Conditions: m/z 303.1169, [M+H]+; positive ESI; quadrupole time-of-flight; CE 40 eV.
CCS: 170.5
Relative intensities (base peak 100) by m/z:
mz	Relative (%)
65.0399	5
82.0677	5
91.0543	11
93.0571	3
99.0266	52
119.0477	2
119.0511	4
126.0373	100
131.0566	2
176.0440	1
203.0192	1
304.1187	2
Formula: C16H18N2O2S
Groups: amide; benzene ring; thiazole
Smiles: CCc1cnc(CN(C)C(=O)C2Cc3ccccc3O2)s1
Name: N-[(5-ethyl-1,3-thiazol-2-yl)methyl]-N-methyl-2,3-dihydro-1-benzofuran-2-carboxamide
